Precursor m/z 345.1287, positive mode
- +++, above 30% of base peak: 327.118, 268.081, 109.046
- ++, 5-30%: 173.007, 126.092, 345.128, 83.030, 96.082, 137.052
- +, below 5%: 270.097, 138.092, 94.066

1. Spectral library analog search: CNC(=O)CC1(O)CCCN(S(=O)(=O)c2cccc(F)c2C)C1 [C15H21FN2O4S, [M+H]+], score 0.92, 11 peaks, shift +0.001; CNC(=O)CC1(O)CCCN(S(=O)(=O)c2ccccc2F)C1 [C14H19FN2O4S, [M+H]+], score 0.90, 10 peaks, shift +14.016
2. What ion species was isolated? [M+H]+
3. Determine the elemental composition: C15H21FN2O4S
4. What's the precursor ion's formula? C15H22FN2O4S+
5. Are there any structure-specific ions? 109.046 = fluorobenzyl
6. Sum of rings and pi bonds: 6
7. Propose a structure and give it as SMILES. CNC(=O)CC1(O)CCCN(S(=O)(=O)c2c(C)cccc2F)C1
8. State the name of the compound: 2-[1-(2-fluoro-6-methylbenzenesulfonyl)-3-hydroxypiperidin-3-yl]-N-methylacetamide
9. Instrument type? Bruker timsTOF Pro 2
10. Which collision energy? stepped 20/40/60 eV
11. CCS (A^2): 260.2
